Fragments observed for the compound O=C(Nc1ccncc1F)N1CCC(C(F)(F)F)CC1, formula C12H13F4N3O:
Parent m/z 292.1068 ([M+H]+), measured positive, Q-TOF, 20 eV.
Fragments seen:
mz,intensity,formula
114.0356,4,
139.0309,100,C6H4FN2O+
154.0847,35,C6H11F3N+
180.0639,10,C7H9F3NO+
292.1070,82,C12H14F4N3O+
CCS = 164.8
